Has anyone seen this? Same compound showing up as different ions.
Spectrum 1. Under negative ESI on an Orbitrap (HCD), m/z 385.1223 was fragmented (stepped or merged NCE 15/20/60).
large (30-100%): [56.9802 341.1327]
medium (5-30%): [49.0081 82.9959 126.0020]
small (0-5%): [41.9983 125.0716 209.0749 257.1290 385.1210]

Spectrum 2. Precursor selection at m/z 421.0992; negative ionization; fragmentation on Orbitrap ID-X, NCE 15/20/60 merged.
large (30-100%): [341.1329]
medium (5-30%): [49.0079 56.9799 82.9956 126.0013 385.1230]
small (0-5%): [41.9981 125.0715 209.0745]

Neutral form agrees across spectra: 386.1296 from 385.1223 as [M-H]-; 386.1298 from 421.0992 as [M+Cl]-.
1. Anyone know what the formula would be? C20H22N2O4S
2. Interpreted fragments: from the [M+Cl]- precursor, 385.1230 C20H21N2O4S-; 341.1329 C19H21N2O2S-; 126.0013 C5H4NOS-; 82.9956 C4H3S-
3. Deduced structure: O=C(O)c1ccc(C(=O)NC2CCN(C(=O)CCc3ccccc3)CC2)s1
